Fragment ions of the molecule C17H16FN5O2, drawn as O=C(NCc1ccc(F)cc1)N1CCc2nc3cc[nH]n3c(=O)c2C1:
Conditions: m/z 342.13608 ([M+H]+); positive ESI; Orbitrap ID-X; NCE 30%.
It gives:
109.04467:100 <C7H6F+>,162.06599:6 <C8H8N3O+>,174.06622:6 <C9H8N3O+>,189.07703:12 <C9H9N4O+>,191.09248:4 <C9H11N4O+>,217.07198:7 <C10H9N4O2+>,232.08299:5 <C10H10N5O2+>,342.13553:3 <C17H17FN5O2+>
